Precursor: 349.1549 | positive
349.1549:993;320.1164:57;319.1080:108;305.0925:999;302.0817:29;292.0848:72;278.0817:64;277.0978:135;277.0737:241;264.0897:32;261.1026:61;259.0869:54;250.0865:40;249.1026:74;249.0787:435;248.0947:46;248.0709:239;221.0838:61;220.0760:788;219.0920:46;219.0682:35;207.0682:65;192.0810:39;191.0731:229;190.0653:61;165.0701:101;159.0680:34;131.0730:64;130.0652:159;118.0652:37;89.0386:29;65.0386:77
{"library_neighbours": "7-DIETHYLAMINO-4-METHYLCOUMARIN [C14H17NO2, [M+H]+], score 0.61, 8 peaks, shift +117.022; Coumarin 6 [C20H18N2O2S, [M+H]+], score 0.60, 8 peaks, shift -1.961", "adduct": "[M+H]+", "candidate_formulas": "C21H20N2O3 (+0.7 ppm), C18H24ClF3O (+2.4 ppm), C9H20F4N8S (+2.4 ppm), C12H26ClFN2O6 (+3.7 ppm), C16H29ClN2S2 (+4.5 ppm); 33 CHNOPSFCl formulas within 5 ppm", "formula": "C21H20N2O3", "fragments": "305.0925 C18H13N2O3+, 277.0737 C17H11NO3+, 249.0787 C16H11NO2+, 248.0709 C16H10NO2+, 220.0760 C15H10NO+", "groups": "aniline nitrogen, benzene ring", "smiles": "CCN(CC)c1cc2oc(=O)c(-c3nc4ccccc4o3)cc2cc1C", "name": "EMI56", "instrument": "Orbitrap ID-X, MSn scans merged into one pseudo-MS2", "collision_energy": "NCE 20/40/60 merged"}
